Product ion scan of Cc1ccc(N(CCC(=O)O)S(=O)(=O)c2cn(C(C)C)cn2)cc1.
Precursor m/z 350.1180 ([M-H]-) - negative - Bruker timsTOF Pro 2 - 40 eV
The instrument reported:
over 30% | 278.0966 [C13H16N3O2S-]
5 to 30% | 108.0689 [C6H8N2-] 109.0764 [C6H9N2-] 124.0639 171.0803 236.0494 [C10H10N3O2S-]
up to 5% | 105.0576 129.9842 [C3H2N2O2S-] 170.0712 172.0312 [C6H8N2O2S-]
